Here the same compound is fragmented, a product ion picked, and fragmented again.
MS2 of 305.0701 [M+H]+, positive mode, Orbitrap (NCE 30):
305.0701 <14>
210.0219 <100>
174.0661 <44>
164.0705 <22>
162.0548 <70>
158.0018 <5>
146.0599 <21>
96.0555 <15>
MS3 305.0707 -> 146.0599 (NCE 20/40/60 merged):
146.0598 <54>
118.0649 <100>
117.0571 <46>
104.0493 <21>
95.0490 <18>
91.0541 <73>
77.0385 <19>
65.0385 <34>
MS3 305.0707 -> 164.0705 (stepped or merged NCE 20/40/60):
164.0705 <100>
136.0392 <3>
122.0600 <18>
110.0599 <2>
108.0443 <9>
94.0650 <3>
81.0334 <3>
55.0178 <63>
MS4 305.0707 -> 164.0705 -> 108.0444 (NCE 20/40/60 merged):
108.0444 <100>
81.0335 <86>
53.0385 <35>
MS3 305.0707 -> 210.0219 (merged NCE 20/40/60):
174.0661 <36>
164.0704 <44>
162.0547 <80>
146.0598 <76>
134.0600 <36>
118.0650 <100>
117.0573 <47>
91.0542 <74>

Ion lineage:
C13H13N4O3S+ -(C4H5N3O2S)-> C9H8NO+
C13H13N4O3S+ -(C4H5N3)-> C9H8NO3S+
formula	C13H12N4O3S
smiles	O=C1CCc2cc(S(=O)(=O)Nc3cccnn3)ccc2N1
